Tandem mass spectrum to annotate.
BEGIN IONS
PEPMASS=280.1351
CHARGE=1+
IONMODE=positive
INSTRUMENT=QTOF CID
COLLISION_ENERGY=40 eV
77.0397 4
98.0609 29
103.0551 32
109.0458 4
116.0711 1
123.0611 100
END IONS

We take [M+H]+, so the intact neutral weighs 280.1351 - 1.0073 = 279.1278 Da.
Of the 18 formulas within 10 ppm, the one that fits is C15H18FNO3 (+2.7 ppm, RDBE 7).
Can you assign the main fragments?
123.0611 C8H8F+, loss of C7H11NO3
109.0458 C7H6F+, loss of C8H13NO3; fluorobenzyl
98.0609 C5H8NO+, loss of C10H11FO2
Bond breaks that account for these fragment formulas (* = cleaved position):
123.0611 *C(C)c1ccc(F)cc1
109.0458 *C(*)c1ccc(F)cc1
We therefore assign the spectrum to c1cc(C(C)CC(=O)NC2CC(C(=O)O)C2)ccc1F, a compound of formula C15H18FNO3.
